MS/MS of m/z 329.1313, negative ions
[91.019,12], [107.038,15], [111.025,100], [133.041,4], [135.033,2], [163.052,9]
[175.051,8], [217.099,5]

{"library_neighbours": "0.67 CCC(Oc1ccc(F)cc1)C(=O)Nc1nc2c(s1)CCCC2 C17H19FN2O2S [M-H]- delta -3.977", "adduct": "[M-H]-", "neutral_mass": "330.1380", "candidate_formulas": "C18H19FN2O3 (+1.8 ppm), C14H23F4O2P (+4.2 ppm), C11H24FN2O6P (+9.0 ppm); 60 CHNOPSFCl formulas within 10 ppm", "formula": "C18H19FN2O3", "precursor_ion": "C18H18FN2O3-", "fragments": "175.051 C9H7N2O2-; 111.025 C6H4FO-; 91.019 C6H3O-", "rdbe": "10", "smiles": "Cc1cc(=O)[nH]cc1C(=O)N1CCC(Oc2ccccc2F)CC1", "name": "5-[4-(2-fluorophenoxy)piperidine-1-carbonyl]-4-methyl-1,2-dihydropyridin-2-one", "instrument": "Bruker timsTOF Pro 2", "collision_energy": "60 eV", "ccs": "187.7"}
